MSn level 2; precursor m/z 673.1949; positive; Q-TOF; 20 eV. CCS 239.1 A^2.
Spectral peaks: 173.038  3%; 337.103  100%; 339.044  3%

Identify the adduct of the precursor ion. [2M+H]+. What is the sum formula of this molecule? C16H17FN2O3S. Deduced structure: NS(=O)(=O)C1CCCN(C(=O)c2ccc(F)c3ccccc23)C1.
